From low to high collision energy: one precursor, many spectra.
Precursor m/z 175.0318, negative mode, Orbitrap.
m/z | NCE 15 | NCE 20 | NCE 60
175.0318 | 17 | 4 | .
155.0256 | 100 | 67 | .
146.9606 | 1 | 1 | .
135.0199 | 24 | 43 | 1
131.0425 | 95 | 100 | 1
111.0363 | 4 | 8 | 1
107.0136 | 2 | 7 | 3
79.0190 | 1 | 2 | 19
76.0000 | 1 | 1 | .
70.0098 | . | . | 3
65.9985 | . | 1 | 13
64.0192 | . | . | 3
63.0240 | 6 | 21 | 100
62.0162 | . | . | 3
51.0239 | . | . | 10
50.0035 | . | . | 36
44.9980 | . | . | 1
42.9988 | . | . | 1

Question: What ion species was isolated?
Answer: [M-H]-
Question: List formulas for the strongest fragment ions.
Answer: 155.0256 C6H4FN2O2-; 135.0199 C6H3N2O2-; 131.0425 C5H5F2N2-
Question: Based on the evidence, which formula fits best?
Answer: C6H6F2N2O2
Question: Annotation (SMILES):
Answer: Cc1[nH]nc(C(F)F)c1C(=O)O
